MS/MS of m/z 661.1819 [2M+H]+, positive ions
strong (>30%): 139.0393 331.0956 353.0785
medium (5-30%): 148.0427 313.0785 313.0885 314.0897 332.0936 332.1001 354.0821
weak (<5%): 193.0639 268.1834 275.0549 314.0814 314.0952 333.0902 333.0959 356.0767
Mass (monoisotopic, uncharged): 330.0886. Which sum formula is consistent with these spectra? C13H18N2O6S. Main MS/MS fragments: 331.0956 C13H19N2O6S+; 148.0427 C5H10NO2S+; 139.0393 C7H7O3+. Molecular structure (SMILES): Cc1oc(CNC(=O)C2CCCN2S(C)(=O)=O)cc1C(=O)O. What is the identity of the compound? 5-{[(1-methanesulfonylpyrrolidin-2-yl)formamido]methyl}-2-methylfuran-3-carboxylic acid. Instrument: Bruker timsTOF Pro 2. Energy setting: stepped 20/40/60 eV. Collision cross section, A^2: 226.4.
